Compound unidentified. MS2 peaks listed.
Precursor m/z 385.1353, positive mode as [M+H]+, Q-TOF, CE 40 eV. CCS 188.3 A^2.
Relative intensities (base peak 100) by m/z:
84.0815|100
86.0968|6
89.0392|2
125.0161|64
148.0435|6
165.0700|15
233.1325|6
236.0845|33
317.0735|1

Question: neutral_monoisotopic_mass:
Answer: 384.1274
Question: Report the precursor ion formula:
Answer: C18H26ClN2O3S+
Question: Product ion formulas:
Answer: 236.0845 C13H15ClNO+, 125.0161 C5H5N2S+, 84.0815 C5H10N+
Question: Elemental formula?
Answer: C18H25ClN2O3S
Question: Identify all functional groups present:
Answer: amide, sulfonamide, benzene ring, piperidine, aryl chloride
Question: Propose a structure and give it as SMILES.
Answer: O=C(Cc1ccccc1Cl)N1CCCC(S(=O)(=O)NC2CCCC2)C1
